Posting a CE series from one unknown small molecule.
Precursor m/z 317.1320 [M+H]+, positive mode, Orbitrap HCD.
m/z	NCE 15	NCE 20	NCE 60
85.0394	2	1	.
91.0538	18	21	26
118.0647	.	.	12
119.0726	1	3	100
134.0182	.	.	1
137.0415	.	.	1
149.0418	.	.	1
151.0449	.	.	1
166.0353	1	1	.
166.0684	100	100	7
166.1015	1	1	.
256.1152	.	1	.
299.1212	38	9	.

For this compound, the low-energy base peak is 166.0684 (C9H12NS+) and the high-energy base peak is 119.0726 (C8H9N+).
FRAGMENTS	299.1212 C17H19N2OS+; 166.0684 C9H12NS+; 119.0726 C8H9N+; 118.0647 C8H8N+; 91.0538 C7H7+
FORMULA	C17H20N2O2S
SMILES	c1(SC)ccc(C(O)CNC(=O)NCc2ccccc2)cc1
